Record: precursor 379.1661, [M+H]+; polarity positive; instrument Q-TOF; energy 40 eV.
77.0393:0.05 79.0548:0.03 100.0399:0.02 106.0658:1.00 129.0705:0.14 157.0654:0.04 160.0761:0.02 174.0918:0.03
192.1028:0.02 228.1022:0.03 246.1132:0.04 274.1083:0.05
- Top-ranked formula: C22H22N2O4
- Assign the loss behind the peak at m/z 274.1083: C7H7N
- SMILES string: O=C(O)C1CN(C(=O)C2CC(=O)N(c3ccccc3)C2)CC1c1ccccc1
